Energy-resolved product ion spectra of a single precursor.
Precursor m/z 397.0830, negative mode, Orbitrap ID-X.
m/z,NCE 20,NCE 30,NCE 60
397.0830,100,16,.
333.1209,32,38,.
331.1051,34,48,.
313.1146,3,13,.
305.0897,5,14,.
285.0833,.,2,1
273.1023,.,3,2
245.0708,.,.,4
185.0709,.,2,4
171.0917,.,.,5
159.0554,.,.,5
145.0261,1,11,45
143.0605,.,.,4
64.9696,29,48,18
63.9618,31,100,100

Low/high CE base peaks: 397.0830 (C18H16F3N2O3S-) / 63.9618 (O2S-).
Q: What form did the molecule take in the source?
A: [M-H]-
Q: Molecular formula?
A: C18H17F3N2O3S
Q: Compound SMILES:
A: O=C(Nc1ccc(N2CCCCS2(=O)=O)cc1)c1ccccc1C(F)(F)F
